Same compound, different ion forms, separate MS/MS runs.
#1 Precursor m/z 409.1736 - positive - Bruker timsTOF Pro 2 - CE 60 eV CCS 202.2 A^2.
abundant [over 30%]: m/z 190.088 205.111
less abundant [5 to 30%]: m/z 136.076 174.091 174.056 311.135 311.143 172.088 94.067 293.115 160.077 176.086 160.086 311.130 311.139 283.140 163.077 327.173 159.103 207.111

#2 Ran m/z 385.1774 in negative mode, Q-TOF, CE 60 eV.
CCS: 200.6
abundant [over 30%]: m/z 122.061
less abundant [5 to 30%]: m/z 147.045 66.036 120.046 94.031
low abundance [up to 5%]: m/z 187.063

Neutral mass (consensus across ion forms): 386.1844 from 409.1736 as [M+Na]+, 386.1847 from 385.1774 as [M-H]-
formula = C21H26N2O5
fragments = from the [M+Na]+ precursor, 205.111 C12H15NO2+; 190.088 C11H12NO2+; 174.056 C10H8NO2+; 136.076 C8H10NO+; 94.067 C6H8N+
smiles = c1(OC)cc2c(cc1OC)CCN(Cc1noc3c1CCCC3)C2CC(=O)O
